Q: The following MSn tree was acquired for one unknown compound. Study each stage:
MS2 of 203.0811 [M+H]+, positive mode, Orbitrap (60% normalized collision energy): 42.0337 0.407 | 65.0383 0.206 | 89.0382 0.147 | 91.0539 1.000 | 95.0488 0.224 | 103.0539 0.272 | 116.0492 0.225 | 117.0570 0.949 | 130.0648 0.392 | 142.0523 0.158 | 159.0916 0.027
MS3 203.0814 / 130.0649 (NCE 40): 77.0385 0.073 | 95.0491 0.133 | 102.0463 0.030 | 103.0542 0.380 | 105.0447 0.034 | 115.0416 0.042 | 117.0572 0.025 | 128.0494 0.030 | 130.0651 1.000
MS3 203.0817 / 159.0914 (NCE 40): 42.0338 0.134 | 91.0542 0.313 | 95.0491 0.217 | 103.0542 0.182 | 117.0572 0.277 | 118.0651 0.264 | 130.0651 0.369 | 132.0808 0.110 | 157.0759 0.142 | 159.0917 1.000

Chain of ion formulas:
C11H11N2O2+, minus CO2 gives C10H11N2+
1. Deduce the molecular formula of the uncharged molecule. C11H10N2O2
2. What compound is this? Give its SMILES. Cn1cc(-c2cccc(C(=O)O)c2)cn1
